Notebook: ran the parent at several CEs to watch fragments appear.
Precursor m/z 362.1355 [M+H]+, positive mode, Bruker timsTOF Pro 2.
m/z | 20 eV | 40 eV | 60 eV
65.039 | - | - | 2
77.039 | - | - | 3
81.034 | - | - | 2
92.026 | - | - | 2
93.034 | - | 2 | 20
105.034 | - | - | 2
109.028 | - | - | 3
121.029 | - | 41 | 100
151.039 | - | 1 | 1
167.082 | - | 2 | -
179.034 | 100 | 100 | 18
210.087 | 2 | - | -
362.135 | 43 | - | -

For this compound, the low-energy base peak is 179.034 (C9H7O4+) and the high-energy base peak is 121.029 (C7H5O2+).
FRAGMENTS: 179.034 C9H7O4+, 121.029 C7H5O2+, 93.034 C6H5O+
FORMULA: C17H19N3O6
SMILES: CCN1C(=O)C2CN(C(=O)c3ccc(OCC(=O)O)cc3)CCN2C1=O
